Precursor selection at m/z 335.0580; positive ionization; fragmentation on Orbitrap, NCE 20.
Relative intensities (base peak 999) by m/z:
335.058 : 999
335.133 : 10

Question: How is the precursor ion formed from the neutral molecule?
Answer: [M+H]+
Question: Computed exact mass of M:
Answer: 334.0509
Question: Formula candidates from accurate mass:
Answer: C10H7FN10OS (-0.5 ppm), C19H11ClN2O2 (-0.5 ppm), C11H13Cl2FN6O (-1.4 ppm), C11H17F3O4S2 (-3.9 ppm); 53 CHNOPSFCl formulas within 5 ppm
Question: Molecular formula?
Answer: C19H11ClN2O2
Question: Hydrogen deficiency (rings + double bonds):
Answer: 15
